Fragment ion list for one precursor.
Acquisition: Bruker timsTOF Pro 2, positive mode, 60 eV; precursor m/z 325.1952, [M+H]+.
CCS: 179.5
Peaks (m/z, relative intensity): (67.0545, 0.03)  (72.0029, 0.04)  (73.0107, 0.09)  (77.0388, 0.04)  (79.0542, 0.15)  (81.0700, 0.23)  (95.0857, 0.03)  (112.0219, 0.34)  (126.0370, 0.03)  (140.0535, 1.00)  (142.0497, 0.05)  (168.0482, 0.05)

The [M+H]+ assignment implies a neutral mass of 325.1952 - 1.0073 = 324.1879 Da.
10 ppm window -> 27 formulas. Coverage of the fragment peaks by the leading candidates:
C17H28N2O2S +2.4 ppm, 98%
C10H25FN8OS +7.1 ppm, 93%
C12H26F2N6S -8.8 ppm, 96%
C14H24N6O3 -9.5 ppm, 25%
C15H27F3N2S +9.9 ppm, 96%
Fragment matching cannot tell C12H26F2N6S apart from C17H28N2O2S; the correct formula is C17H28N2O2S (+2.4 ppm, RDBE 5).
Fragments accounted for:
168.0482 C8H10NOS+, loss of C9H19NO
140.0535 C7H10NS+, loss of C10H19NO2
112.0219 C5H6NS+, loss of C12H23NO2
81.0700 C6H9+, loss of C11H20N2O2S
79.0542 C6H7+, loss of C11H22N2O2S
77.0388 C6H5+, loss of C11H24N2O2S
Assigned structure Cc1csc(CCCC(=O)NC(C(C)C)C2(CO)CCC2)n1; molecular formula C17H28N2O2S.
